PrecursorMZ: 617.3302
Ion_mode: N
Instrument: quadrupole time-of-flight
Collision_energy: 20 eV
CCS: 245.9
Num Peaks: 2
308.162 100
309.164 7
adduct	[2M-H]-
formula	C15H23N3O4
fragments	308.162 C15H22N3O4-
